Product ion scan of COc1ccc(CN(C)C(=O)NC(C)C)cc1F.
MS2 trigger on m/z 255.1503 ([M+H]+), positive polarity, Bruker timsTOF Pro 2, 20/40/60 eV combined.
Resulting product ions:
MZ;Height;label
139.056;100;C8H8FO+
77.039;16;C6H5+
96.037;13;C6H5F+
105.034;8;C7H5O+
109.045;4;C7H6F+
124.033;3;C7H5FO+
91.055;3;C7H7+
CCS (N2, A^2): 158.2
